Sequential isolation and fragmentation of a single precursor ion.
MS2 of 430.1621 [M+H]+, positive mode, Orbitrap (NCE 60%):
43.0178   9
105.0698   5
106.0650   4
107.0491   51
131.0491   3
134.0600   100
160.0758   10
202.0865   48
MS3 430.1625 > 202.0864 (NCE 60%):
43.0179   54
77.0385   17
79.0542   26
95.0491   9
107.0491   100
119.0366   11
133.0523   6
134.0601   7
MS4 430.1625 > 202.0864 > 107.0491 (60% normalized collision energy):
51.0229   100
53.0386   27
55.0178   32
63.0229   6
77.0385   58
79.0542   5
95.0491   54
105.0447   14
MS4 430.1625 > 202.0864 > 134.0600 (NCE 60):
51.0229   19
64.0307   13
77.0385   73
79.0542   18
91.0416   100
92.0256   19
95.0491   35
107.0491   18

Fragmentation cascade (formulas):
C22H20N7O3+ -(C10H8N6O)-> C12H12NO2+ -(C5H5NO)-> C7H7O+
{"formula": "C22H19N7O3", "class": "Organoheterocyclic compounds > Azoles > Oxazoles", "smiles": "COc1ccccc1-c1nc(Cn2nnc(-c3nc(-c4ccccn4)no3)c2C)c(C)o1"}
